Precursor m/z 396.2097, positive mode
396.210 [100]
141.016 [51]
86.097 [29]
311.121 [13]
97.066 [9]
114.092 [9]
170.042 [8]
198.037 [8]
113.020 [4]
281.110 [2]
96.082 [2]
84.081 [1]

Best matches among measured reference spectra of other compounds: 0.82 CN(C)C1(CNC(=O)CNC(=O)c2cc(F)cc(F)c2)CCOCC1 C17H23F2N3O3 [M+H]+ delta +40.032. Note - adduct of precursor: [M+H]+. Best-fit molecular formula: C20H27F2N3O3. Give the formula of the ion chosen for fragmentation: C20H28F2N3O3+. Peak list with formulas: 311.121 C15H17F2N2O3+, 141.016 C7H3F2O+, 86.097 C5H12N+. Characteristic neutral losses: C5H11N (piperidine) to 311.121. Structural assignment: O=C(CNC(=O)c1ccc(F)c(F)c1)NCC1(N2CCCCC2)CCOCC1. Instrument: Bruker timsTOF Pro 2. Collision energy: 20/40/60 eV combined. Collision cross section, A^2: 190.3.
